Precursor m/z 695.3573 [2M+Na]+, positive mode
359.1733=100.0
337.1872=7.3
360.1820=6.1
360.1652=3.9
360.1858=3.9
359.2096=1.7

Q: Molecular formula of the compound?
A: C18H25FN2O3
Q: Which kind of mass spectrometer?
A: Bruker timsTOF Pro 2
Q: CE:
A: 40 eV
Q: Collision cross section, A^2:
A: 246.8
